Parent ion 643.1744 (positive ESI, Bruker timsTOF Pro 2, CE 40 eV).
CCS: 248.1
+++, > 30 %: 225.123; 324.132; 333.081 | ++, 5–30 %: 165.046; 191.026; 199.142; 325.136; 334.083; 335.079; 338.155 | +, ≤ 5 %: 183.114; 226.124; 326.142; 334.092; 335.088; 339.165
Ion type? [2M+Na]+. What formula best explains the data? C13H18N4OS2. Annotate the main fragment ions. 333.081 C13H18N4NaOS2+, 191.026 C7H8N2NaOS+, 165.046 C6H10N2NaS+. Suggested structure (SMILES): Cc1csc(C(C)NC(=O)NC(C)c2nc(C)cs2)n1.
